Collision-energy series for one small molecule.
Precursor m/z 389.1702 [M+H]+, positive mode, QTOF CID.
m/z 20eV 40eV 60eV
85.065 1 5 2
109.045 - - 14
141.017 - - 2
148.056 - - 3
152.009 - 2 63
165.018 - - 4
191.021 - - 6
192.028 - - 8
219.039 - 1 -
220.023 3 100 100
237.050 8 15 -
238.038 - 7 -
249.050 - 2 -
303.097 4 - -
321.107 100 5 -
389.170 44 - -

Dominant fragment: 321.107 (C16H18FN2O2S+) at low energy, 220.023 (C11H7FNOS+) at high energy.
FRAGMENTS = 321.107 C16H18FN2O2S+, 237.050 C11H10FN2OS+, 220.023 C11H7FNOS+, 109.045 C7H6F+
FORMULA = C21H25FN2O2S
SMILES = c1(F)cccc(Cc2nc(C(=O)N(CC3CCCO3)C3CCCC3)cs2)c1
